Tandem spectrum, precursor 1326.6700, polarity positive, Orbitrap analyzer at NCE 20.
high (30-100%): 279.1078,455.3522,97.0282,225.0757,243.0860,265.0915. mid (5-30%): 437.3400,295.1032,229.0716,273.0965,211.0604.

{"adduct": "[M+NH4]+", "precursor_ion": "C62H104NO29+", "formula": "C62H100O29", "class": "Lipids and lipid-like molecules > Prenol lipids > Terpene glycosides", "np_class": "Terpenoids / Triterpenoids / Oleanane triterpenoids", "groups": "ester; alcohol; glycoside", "smiles": "CC1OC(OC2C(OC(=O)C34CCC(C)(C)CC3C3=CCC5C6(C)CCC(OC7OC(COC8OCC(O)C(O)C8O)C(O)C(O)C7O)C(C)(C)C6CCC5(C)C3(C)CC4O)OCC(O)C2O)C(O)C(O)C1OC1OCC(O)C(OC2OCC(O)C(O)C2O)C1O", "name": "Astersaponin F", "reported_from": "Aster tataricus"}
